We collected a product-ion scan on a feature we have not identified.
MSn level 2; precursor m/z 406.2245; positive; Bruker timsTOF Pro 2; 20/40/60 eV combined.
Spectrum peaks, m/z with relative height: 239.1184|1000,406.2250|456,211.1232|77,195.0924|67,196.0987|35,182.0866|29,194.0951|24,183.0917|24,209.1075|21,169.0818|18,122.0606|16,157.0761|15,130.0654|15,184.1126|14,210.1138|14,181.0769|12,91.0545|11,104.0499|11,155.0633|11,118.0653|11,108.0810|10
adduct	[M+H]+
formula	C23H27N5O2
name	3-(3-methyl-1,2,4-oxadiazol-5-yl)-1-{1-phenyl-1H,4H,5H,6H,7H,8H-cyclohepta[c]pyrazole-3-carbonyl}piperidine
smiles	Cc1noc(C2CCCN(C(=O)c3nn(-c4ccccc4)c4c3CCCCC4)C2)n1
